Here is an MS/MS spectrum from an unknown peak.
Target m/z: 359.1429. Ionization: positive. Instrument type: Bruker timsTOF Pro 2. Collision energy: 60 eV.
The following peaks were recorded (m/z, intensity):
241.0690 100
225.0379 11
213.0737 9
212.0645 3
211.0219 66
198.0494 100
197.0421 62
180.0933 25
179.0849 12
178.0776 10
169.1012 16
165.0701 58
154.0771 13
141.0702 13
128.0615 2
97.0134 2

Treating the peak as [M+H]+ leaves a neutral of 359.1429 - 1.0073 = 358.1356 Da.
Candidates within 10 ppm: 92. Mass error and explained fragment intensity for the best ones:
C19H22N2O3S +1.4 ppm, 100%
C14H17F3N6O2 -2.5 ppm, 88%
C15H21F2N4O2P -3.9 ppm, 98%
Equal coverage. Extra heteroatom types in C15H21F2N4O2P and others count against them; C19H22N2O3S stands (+1.4 ppm, RDBE 10).
Fragment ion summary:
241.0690 C15H13OS+, loss of C4H10N2O2
225.0379 C14H9OS+, loss of C5H14N2O2
213.0737 C14H13S+, loss of C5H10N2O3
212.0645 C14H12S+, loss of C5H11N2O3
198.0494 C13H10S+, loss of C6H13N2O3
197.0421 C13H9S+, loss of C6H14N2O3
Fragmentation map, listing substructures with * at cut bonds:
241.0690 *C(=O)c1cc2c(s1)-c1ccccc1C(C)(C)C2
213.0737 *c1cc2c(s1)-c1ccccc1C(C)(C)C2
212.0645 *c1cc2c(s1)-c1ccccc1C(C)(C)C2
The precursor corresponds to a C19H22N2O3S species with structure c1ccc2c(c1)C(C)(C)Cc1cc(C(=O)NC(COC)C(N)=O)sc1-2.
